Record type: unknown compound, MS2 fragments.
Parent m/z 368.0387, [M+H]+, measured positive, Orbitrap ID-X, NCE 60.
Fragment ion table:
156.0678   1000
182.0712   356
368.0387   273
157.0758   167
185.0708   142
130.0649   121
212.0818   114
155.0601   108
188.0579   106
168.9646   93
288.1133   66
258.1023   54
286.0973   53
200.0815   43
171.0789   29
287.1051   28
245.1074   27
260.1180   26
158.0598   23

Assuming [M+H]+, subtracting the adduct gives 368.0387 - 1.0073 = 367.0314 Da for the neutral.
Elemental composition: C18H14BrN3O, -1.6 ppm, RDBE 13.
Can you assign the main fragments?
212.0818 C12H10N3O+, loss of C6H5Br
185.0708 C11H9N2O+, loss of C7H6BrN
182.0712 C11H8N3+, loss of C7H7BrO
157.0758 C10H9N2+, loss of C8H6BrNO
156.0678 C10H8N2+, loss of C8H7BrNO
Structure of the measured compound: N-[(2-BROMOPHENYL)METHYL]-[2,3'-BIPYRIDINE]-5-CARBOXAMIDE, C18H14BrN3O, O=C(NCc1ccccc1Br)c1ccc(-c2cccnc2)nc1.
